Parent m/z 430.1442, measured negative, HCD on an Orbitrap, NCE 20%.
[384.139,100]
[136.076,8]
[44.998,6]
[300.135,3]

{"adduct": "[M+HCOO]-", "formula": "C20H23N3O3S", "fragments": "384.139 C20H22N3O3S-", "rdbe": "11", "smiles": "COc1ccc(C)cc1NC(=O)N1CC2CC(NC(=O)c3cccs3)C1C2"}
